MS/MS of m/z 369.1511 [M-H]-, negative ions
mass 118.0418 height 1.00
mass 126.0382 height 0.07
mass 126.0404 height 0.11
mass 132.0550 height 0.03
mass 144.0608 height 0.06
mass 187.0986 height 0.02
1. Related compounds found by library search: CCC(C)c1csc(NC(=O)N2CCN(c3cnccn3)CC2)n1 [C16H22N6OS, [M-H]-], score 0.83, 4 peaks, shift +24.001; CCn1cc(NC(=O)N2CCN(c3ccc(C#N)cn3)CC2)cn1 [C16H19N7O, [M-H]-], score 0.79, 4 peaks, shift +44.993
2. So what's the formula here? C18H22N6OS
3. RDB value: 11
4. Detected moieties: nitrile, urea, pyridine, piperazine, thiazole
5. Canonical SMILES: CC(C)c1csc(CNC(=O)N2CCN(c3ccc(C#N)cn3)CC2)n1
6. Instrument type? Bruker timsTOF Pro 2
7. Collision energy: 60 eV
8. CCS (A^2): 201.6
